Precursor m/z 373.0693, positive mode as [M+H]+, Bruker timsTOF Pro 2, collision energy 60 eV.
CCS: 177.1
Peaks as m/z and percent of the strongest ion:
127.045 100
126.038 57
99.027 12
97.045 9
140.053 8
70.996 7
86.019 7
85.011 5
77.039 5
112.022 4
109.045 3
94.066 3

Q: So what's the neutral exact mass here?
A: 372.0614
Q: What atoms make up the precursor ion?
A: C15H18FN2O4S2+
Q: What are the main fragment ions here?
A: 127.045 C6H9NS+, 126.038 C6H8NS+, 112.022 C5H6NS+, 109.045 C7H6F+, 97.045 C6H6F+
Q: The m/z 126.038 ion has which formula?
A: C6H8NS+
Q: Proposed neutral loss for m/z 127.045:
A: C9H9FNO4S
Q: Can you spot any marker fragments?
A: 109.045 = fluorobenzyl
Q: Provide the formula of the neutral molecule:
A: C15H17FN2O4S2
Q: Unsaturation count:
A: 8
Q: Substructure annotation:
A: carboxylic acid; sulfonamide; benzene ring; thiazole; aryl fluoride
Q: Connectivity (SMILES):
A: Cc1cc(C(=O)O)c(F)c(S(=O)(=O)NCCc2sc(C)nc2C)c1
Q: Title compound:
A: 3-{[2-(2,4-dimethyl-1,3-thiazol-5-yl)ethyl]sulfamoyl}-2-fluoro-5-methylbenzoic acid
